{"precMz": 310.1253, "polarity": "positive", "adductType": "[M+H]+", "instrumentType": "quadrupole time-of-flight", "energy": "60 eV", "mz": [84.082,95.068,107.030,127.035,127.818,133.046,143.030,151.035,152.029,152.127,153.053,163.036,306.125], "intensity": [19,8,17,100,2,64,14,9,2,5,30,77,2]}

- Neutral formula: C16H17F2NO3
- Contained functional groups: carboxylic acid, amide, benzene ring, piperidine, aryl fluoride
- In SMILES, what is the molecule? O=C(O)C1CCN(C(=O)C2CC2c2ccc(F)cc2F)CC1
